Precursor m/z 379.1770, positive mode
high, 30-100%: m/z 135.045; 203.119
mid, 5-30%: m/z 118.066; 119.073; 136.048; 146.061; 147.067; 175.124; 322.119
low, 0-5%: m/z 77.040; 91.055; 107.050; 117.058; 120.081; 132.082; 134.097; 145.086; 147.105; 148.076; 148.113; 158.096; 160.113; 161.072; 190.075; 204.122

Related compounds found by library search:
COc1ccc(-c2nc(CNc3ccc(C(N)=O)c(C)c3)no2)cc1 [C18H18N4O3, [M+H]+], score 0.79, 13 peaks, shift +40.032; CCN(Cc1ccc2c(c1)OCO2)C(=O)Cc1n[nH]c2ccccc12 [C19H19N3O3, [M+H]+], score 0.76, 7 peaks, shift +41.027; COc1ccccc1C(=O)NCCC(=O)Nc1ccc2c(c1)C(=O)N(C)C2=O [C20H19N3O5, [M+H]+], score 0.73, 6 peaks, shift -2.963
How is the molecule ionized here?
[M+H]+
What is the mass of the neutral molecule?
378.1692
Which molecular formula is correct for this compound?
C21H22N4O3
Main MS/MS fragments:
203.119 C12H15N2O+, 175.124 C11H15N2+, 146.061 C9H8NO+, 119.073 C8H9N+, 118.066 C8H8N+
DBE:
13
Name:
N-cyclopropyl-3-({[5-(4-methoxyphenyl)-1,2,4-oxadiazol-3-yl]methyl}amino)-4-methylbenzamide
Write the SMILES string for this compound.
COc1ccc(-c2nc(CNc3cc(C(=O)NC4CC4)ccc3C)no2)cc1
MS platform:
Bruker timsTOF Pro 2
CE:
40 eV
CCS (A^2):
194.0
